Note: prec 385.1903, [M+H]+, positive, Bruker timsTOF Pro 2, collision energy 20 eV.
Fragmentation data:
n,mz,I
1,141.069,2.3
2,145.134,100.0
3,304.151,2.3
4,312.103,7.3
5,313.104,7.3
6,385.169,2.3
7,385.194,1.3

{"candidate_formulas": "C17H28N4O4S (-0.3 ppm), C25H24N2O2 (-2.0 ppm), C19H35Cl2FS (+2.5 ppm), C16H32O8S (+3.2 ppm), C21H20N8 (+5.0 ppm); 79 CHNOPSFCl formulas within 10 ppm", "formula": "C17H28N4O4S", "precursor_ion": "C17H29N4O4S+", "fragments": "312.103 C13H18N3O4S+; 145.134 C7H17N2O+", "smiles": "CNS(=O)(=O)Cc1ccc(CNC(=O)N(C)CC(=O)NC(C)(C)C)cc1"}
